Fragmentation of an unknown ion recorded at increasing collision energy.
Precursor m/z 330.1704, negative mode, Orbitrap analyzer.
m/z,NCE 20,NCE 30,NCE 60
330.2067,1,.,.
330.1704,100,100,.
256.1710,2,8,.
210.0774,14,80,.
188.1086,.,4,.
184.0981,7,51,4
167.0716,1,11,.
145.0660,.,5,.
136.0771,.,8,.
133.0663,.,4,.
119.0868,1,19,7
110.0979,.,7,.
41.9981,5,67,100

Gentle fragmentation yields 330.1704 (C19H24NO4-) as the main ion, while stronger fragmentation makes 41.9981 (CNO-) the main ion.
State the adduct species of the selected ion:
[M-H]-
Determine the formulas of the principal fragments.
210.0774 C10H12NO4-; 184.0981 C9H14NO3-; 167.0716 C9H11O3-; 119.0868 C9H11-; 41.9981 CNO-
Q: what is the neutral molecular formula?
C19H25NO4
Annotation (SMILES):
CCc1ccccc1CC(=O)NC1CCOC2(C1)CC(C(=O)O)C2
